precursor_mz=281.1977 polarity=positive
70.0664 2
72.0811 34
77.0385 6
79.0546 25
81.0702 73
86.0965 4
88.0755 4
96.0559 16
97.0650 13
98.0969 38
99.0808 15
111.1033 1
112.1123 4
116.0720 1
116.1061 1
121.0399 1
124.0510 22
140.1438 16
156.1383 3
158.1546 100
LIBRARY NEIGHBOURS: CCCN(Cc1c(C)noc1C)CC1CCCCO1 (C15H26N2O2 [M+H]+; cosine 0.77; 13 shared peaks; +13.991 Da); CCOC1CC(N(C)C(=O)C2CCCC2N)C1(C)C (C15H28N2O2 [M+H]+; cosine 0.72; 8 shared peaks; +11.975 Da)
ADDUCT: [M+H]+
FORMULA: C14H24N4O2
PRECURSOR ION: C14H25N4O2+
FRAGMENTS: 158.1546 C9H20NO+; 98.0969 C6H12N+; 81.0702 C6H9+
SMILES: CCCN(CC1CCCCO1)C(=O)Nc1cnn(C)c1
INSTRUMENT: Bruker timsTOF Pro 2
COLLISION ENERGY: 40 eV
CCS: 170.1
